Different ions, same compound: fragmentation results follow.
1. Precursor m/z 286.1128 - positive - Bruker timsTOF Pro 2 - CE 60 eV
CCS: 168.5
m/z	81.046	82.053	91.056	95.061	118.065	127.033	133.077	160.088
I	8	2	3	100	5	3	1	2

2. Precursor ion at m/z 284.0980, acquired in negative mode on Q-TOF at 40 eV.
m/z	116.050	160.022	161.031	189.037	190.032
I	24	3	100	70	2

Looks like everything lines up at 285.1055 from 286.1128 as [M+H]+, 285.1053 from 284.0980 as [M-H]- neutral.
formula	C14H15N5S
fragments	from the [M-H]- precursor, 189.037 C9H7N3S-
smiles	Cc1ccc(-c2nnc(SCc3nccn3C)[nH]2)cc1
